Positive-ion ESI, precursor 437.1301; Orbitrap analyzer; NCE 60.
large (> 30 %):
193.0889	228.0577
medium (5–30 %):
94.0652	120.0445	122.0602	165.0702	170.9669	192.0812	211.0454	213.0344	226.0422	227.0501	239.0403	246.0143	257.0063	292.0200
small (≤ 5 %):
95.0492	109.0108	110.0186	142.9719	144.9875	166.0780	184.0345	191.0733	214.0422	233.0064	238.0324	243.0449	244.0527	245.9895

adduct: [M+H]+
precursor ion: C21H26ClN2O4S+
formula: C21H25ClN2O4S
rdbe: 10
class: Fatty Acyls / Fatty acids and conjugates
groups: carboxylic acid; secondary amine; aniline nitrogen; sulfonamide; benzene ring; aryl chloride
smiles: CN1c2ccccc2C(NCCCCCCC(=O)O)c2ccc(Cl)cc2S1(=O)=O
name: Tianeptine
